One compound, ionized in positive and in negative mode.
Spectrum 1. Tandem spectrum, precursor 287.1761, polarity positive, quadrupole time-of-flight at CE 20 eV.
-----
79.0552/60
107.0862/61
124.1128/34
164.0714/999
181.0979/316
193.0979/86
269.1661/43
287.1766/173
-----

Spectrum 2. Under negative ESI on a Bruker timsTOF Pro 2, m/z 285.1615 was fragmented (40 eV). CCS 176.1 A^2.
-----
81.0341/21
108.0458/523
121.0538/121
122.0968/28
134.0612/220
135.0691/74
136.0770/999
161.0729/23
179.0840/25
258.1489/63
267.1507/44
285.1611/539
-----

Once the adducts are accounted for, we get 286.1688 from 287.1761 as [M+H]+, 286.1688 from 285.1615 as [M-H]-.
formula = C17H22N2O2
fragments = from the [M+H]+ precursor, 193.0979 C10H13N2O2+, 181.0979 C9H13N2O2+, 164.0714 C9H10NO2+, 107.0862 C8H11+, 79.0552 C6H7+
smiles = CCc1nc(O)c(C(=O)N2CC=CC23CCCC3)cc1C
